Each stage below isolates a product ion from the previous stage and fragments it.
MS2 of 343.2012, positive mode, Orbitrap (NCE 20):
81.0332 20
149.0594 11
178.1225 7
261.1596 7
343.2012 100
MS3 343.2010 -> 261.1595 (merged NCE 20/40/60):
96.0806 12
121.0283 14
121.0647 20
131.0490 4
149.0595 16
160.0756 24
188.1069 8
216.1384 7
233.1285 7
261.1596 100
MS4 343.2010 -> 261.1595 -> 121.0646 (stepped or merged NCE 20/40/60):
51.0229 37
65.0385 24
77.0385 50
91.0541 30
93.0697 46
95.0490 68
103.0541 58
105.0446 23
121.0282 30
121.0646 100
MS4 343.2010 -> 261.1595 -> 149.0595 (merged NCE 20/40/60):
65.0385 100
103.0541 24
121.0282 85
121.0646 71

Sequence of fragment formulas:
C20H27N2O3+ -(C5H6O)-> C15H21N2O2+ -(C7H12N2O)-> C8H9O+
C20H27N2O3+ -(C5H6O)-> C15H21N2O2+ -(C6H12N2)-> C9H9O2+
{"adduct": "[M+H]+", "formula": "C20H26N2O3", "smiles": "CCOc1ccccc1C(=O)NCC1CCN(Cc2ccco2)CC1"}
